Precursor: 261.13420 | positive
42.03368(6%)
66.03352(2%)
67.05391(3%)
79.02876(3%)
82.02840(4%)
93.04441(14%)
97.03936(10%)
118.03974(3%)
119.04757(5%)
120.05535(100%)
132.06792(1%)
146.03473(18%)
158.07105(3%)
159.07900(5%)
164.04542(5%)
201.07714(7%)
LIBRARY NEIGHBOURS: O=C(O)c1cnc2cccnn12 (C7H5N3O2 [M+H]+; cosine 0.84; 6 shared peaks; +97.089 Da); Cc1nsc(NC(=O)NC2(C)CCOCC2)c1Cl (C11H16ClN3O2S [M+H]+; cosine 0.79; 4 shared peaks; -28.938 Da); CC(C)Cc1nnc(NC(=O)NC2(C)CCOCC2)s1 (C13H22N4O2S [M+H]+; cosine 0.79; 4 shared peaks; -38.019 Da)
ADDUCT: [M+H]+
FORMULA: C13H16N4O2
RDBE: 8
SMILES: c1ccc2ncc(C(=O)NCC3(OC)CCC3)n2n1
INSTRUMENT: Orbitrap ID-X
COLLISION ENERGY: NCE 60
